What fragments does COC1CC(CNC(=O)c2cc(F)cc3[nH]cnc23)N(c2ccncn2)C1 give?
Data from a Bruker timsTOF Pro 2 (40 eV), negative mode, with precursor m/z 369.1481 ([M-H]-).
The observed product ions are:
M/Z height
135.037 1.000
178.042 0.872
369.149 0.751
337.123 0.748
242.075 0.668
204.058 0.644
94.042 0.643
191.051 0.433
134.029 0.264
120.057 0.187
217.065 0.134
216.058 0.128
190.041 0.087
160.031 0.082
230.073 0.079
246.070 0.067
CCS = 188.3
